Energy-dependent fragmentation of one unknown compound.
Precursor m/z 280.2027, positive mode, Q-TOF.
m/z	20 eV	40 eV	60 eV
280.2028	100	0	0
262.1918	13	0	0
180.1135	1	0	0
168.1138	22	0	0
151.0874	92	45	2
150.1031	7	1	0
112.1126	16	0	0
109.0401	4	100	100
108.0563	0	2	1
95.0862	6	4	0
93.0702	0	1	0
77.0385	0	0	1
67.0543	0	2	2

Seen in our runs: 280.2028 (C15H26N3O2+) tops the low-energy scan, 109.0401 (C5H5N2O+) tops the high-energy scan.
Q: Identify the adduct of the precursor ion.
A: [M+H]+
Q: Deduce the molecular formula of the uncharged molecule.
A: C15H25N3O2
Q: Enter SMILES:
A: Cc1cc(C(=O)NCC2(CCO)CCC2)nn1C(C)C
